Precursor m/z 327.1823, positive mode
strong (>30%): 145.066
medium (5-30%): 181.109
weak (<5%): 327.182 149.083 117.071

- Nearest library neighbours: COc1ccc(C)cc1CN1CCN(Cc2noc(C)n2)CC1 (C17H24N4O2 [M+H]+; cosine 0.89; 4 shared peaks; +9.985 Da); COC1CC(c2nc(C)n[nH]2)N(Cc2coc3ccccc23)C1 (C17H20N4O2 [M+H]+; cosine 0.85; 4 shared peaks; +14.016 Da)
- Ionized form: [M+H]+
- Determine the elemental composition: C18H22N4O2
- Calc. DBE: 10
- Translate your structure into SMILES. COC1CC(c2nc(C)n[nH]2)N(CC2=Cc3ccccc3OC2)C1
- Proposed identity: 5-[(2S,4R)-1-[(2H-chromen-3-yl)methyl]-4-methoxypyrrolidin-2-yl]-3-methyl-1H-1,2,4-triazole
- Instrument: Bruker timsTOF Pro 2
- CE: 20 eV
- CCS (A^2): 177.0
